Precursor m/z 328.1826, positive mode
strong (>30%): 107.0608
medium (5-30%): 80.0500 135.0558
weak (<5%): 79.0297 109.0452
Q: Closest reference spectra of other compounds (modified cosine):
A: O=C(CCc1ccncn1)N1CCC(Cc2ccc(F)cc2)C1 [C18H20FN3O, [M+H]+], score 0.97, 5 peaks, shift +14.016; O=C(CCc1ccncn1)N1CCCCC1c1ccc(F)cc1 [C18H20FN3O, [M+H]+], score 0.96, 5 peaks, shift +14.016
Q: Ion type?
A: [M+H]+
Q: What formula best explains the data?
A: C19H22FN3O
Q: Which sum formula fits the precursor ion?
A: C19H23FN3O+
Q: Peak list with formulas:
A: 135.0558 C7H7N2O+, 109.0452 C7H6F+, 107.0608 C6H7N2+, 80.0500 C5H6N+
Q: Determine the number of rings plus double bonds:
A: 10
Q: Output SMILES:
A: c1cc(CCC(=O)N2CCCC(c3ccc(F)cc3)CC2)ncn1
Q: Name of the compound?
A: 1-[4-(4-fluorophenyl)azepan-1-yl]-3-(pyrimidin-4-yl)propan-1-one
Q: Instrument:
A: Bruker timsTOF Pro 2
Q: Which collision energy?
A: 60 eV
Q: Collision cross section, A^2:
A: 174.9
